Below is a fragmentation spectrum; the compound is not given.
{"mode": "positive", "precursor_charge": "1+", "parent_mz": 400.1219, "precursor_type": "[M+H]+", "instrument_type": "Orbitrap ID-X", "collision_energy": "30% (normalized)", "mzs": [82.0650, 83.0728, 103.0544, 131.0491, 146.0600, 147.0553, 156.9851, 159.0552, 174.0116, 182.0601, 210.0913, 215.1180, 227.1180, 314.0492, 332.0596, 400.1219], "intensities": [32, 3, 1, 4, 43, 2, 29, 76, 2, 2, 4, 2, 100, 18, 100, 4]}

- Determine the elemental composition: C21H19ClFN3O2
- Please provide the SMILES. O=C(NCc1nn(C2CCCC2)c(=O)c2ccccc12)c1c(F)cccc1Cl
